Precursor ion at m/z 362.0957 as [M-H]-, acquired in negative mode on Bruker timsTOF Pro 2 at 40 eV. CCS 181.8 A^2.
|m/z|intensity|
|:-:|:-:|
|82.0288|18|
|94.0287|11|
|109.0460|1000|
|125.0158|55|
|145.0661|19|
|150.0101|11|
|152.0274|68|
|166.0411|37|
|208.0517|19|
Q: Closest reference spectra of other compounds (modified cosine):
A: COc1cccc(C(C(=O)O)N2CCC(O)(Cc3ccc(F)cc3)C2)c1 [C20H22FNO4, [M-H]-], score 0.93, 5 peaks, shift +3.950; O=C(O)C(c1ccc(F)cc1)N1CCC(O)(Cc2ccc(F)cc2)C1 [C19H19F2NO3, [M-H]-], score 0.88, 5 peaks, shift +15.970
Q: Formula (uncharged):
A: C19H19ClFNO3
Q: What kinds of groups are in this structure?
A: carboxylic acid, alcohol, tertiary amine, benzene ring, pyrrolidine, aryl fluoride, aryl chloride
Q: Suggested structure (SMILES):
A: O=C(O)c1cccc(CN2CCC(O)(Cc3ccc(F)cc3)C2)c1Cl
